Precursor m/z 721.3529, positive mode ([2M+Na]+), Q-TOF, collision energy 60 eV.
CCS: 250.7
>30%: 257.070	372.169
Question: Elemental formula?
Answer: C18H24FN3O3
